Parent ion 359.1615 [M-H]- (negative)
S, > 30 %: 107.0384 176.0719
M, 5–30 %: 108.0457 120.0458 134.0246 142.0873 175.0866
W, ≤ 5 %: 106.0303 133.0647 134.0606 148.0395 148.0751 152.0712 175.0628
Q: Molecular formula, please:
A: C19H24N2O5
Q: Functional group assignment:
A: carboxylic acid, amide, lactam, benzene ring
Q: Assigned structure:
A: c1(OCC(=O)NC2(C(=O)O)CCCCC2)ccc(N2CCCC2=O)cc1
Q: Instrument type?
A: Bruker timsTOF Pro 2
Q: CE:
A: 60 eV
Q: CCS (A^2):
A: 193.1
